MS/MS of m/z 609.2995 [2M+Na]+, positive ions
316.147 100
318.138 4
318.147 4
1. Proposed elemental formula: C15H23N3OS
2. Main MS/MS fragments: 316.147 C15H23N3NaOS+
3. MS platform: Bruker timsTOF Pro 2
4. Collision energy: 40 eV
5. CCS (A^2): 252.1
